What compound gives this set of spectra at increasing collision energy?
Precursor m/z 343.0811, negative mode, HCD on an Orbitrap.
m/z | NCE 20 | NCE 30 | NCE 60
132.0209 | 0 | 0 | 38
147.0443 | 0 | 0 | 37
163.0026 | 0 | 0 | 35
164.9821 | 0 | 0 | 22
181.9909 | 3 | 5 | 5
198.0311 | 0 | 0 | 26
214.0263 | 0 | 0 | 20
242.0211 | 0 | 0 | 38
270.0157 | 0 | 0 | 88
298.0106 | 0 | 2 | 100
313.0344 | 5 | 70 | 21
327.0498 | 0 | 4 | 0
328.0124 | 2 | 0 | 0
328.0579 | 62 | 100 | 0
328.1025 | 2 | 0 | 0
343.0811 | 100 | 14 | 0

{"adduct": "[M-H]-", "formula": "C18H16O7", "np_class": "Shikimates and Phenylpropanoids; Flavonoids", "smiles": "c1(-c2ccc(OC)c(OC)c2)cc(=O)c2c(O)c(OC)c(O)cc2o1", "name": "Eupatilin"}
